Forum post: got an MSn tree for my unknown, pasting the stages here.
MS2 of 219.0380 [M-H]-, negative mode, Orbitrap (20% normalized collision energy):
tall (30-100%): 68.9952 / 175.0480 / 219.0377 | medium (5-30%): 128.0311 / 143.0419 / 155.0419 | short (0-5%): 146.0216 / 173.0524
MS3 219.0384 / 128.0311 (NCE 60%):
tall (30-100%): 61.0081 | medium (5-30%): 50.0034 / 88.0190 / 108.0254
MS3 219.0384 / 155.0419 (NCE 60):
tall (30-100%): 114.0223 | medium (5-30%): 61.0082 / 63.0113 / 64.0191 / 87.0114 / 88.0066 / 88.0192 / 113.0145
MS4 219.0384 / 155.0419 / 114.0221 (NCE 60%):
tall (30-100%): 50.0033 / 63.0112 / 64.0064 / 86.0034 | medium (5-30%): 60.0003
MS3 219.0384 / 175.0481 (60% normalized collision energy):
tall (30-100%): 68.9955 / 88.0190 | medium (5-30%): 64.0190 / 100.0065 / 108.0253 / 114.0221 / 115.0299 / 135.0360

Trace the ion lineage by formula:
C8H6F3N2O2-, minus C2H2FNO2 gives C6H4F2N-
C8H6F3N2O2-, minus CHFO2 gives C7H5F2N2-, minus F2H3 gives C7H2N2-
C8H6F3N2O2-, minus CO2 gives C7H6F3N2-
1. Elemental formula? C8H7F3N2O2
2. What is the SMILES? O=C(O)CNc1ccc(C(F)(F)F)cn1
